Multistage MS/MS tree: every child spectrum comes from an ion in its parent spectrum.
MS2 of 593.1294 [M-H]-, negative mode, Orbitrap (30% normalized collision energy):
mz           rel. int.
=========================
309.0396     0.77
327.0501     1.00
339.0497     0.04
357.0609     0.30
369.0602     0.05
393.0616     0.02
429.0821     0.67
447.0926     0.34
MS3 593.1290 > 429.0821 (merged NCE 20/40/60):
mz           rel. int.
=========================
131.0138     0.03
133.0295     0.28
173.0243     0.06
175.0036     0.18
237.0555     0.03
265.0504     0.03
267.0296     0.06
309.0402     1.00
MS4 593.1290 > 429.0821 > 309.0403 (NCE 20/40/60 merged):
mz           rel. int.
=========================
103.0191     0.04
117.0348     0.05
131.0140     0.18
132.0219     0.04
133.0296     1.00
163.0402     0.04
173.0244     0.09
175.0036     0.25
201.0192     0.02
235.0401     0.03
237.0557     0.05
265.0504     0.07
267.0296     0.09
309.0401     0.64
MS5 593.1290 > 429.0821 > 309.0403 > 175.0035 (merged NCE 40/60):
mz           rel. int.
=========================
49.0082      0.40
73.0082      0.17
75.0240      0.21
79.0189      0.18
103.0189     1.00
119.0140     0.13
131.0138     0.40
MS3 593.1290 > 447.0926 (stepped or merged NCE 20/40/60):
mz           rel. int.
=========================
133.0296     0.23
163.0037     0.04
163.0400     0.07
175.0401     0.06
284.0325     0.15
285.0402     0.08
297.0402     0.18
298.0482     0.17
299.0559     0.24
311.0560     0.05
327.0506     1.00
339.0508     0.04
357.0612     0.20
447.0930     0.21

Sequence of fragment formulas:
C30H25O13- -(C9H8O3)-> C21H17O10- -(C4H8O4)-> C17H9O6- -(C8H6O2)-> C9H3O4-
C30H25O13- -(C9H6O2)-> C21H19O11-
Identify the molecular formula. C30H26O13. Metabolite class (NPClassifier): Shikimates and Phenylpropanoids > Flavonoids. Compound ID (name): Orientin-2''-O-p-trans-coumarate. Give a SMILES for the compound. O=C(C=Cc1ccc(O)cc1)OC1C(c2c(O)cc(O)c3c(=O)cc(-c4ccc(O)c(O)c4)oc23)OC(CO)C(O)C1O. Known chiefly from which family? Fabaceae.
